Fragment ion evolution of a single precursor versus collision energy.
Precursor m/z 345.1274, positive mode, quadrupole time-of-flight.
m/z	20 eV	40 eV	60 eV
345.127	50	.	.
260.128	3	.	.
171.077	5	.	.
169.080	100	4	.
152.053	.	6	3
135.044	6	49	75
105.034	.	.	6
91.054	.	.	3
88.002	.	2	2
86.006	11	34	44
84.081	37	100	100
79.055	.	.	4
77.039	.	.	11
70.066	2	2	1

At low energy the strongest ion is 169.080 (C8H13N2S+), but at high energy 84.081 (C5H10N+) outgrows it.
Q: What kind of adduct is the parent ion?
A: [M+H]+
Q: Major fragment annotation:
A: 169.080 C8H13N2S+, 135.044 C8H7O2+, 86.006 C3H4NS+, 84.081 C5H10N+, 77.039 C6H5+
Q: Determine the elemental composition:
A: C18H20N2O3S
Q: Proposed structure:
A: O=C(CCc1ccc2c(c1)OCO2)N1CCCCC1c1nccs1
Q: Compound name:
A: 3-(1,3-dioxaindan-5-yl)-1-[2-(1,3-thiazol-2-yl)piperidin-1-yl]propan-1-one
